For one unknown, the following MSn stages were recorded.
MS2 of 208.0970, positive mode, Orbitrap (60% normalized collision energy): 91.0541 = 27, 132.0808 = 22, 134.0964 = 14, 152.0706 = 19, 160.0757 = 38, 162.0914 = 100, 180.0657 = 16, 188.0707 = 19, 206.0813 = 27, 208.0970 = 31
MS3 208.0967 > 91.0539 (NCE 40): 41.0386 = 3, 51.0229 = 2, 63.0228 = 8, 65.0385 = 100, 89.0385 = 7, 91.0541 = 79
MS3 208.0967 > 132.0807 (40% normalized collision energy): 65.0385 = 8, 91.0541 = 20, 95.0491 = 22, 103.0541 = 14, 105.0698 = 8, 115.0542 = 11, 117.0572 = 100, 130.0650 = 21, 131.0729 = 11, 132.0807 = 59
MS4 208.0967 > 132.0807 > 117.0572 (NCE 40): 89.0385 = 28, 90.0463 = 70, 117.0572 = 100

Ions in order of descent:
C11H14NO3+ -(C2H4O3)-> C9H10N+ -(CH3)-> C8H7N+
Question: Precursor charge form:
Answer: [M+H]+
Question: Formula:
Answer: C11H13NO3
Question: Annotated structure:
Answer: Cn1cc(C(=O)O)c2c(c1=O)CCCC2
Question: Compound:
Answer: 2-methyl-1-oxo-1,2,5,6,7,8-hexahydroisoquinoline-4-carboxylic acid
